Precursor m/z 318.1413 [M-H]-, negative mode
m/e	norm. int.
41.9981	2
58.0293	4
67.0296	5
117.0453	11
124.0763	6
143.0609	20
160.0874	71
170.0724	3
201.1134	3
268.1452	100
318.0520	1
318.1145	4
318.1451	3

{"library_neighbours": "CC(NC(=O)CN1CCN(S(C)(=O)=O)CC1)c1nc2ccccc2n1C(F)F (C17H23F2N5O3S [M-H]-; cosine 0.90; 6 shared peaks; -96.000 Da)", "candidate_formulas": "C7H17F4N9O (-2.0 ppm), C12H22FN5O2S (+2.4 ppm), C17H19F2N3O (-3.3 ppm), C11H24ClF2N3O3 (+3.6 ppm), C10H24F2N3O4P (+4.2 ppm); 14 CHNOPSFCl formulas within 5 ppm", "formula": "C17H19F2N3O", "fragments": "268.1452 C16H18N3O-; 160.0874 C9H10N3-; 143.0609 C9H7N2-; 124.0763 C7H10NO-; 117.0453 C7H5N2-; 58.0293 C2H4NO-", "diagnostic_ions": "41.9981 = cyanate", "groups": "amide; benzene ring; imidazole", "smiles": "CC(NC(=O)CC1C=CCC1)c1nc2ccccc2n1C(F)F", "instrument": "Orbitrap ID-X", "collision_energy": "NCE 20/30/60 merged"}
